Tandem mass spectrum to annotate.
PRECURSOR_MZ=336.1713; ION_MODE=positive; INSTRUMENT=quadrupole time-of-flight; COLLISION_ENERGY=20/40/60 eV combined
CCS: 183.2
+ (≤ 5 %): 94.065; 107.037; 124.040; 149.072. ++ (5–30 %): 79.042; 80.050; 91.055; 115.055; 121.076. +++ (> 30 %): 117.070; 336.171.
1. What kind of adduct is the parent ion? [M+H]+
2. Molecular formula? C20H21N3O2
3. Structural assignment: C1CC1(C(=O)N1CCN(C(=O)c2ccncc2)CC1)c1ccccc1
